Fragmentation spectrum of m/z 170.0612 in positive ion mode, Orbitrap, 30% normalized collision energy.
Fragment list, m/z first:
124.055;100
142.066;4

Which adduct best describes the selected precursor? [M+H]+. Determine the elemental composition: C8H8FNO2. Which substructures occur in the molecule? carboxylic acid; pyridine; aryl fluoride. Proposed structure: CC(C(=O)O)c1ncccc1F.
